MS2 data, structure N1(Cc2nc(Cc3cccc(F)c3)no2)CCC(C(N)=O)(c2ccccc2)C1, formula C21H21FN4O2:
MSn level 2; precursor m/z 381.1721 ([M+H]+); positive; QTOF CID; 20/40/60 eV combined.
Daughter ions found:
**high** 203.1185 146.0969 [C10H12N+]
**mid** 381.1727 [C21H22FN4O2+] 158.0969 [C11H12N+] 129.0704 [C10H9+] 117.0703 [C9H9+]
**low** 174.0918 [C11H12NO+] 91.0549
